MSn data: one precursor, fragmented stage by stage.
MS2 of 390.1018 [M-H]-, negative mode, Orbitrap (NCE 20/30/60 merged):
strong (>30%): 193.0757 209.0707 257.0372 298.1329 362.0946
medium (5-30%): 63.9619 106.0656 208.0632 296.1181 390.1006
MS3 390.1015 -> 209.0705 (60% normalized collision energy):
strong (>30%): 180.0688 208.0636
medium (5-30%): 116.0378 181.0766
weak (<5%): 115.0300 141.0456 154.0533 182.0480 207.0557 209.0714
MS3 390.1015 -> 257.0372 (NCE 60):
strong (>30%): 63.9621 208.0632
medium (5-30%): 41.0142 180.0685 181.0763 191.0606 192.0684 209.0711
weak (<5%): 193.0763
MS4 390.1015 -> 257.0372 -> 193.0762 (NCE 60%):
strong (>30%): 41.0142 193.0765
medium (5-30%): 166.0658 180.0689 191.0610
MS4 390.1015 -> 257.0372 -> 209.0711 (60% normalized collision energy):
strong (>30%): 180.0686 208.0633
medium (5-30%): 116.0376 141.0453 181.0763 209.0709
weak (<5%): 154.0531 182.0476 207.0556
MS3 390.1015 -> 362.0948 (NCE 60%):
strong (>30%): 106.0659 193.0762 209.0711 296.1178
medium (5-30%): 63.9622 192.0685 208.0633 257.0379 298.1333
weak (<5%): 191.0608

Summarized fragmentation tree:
C20H16N5O2S- -(N2)-> C20H16N3O2S-
formula	C20H17N5O2S
smiles	c1nnnn1-c1ccc(-c2ccc(S(=O)(=O)Nc3ccccc3C)cc2)cc1
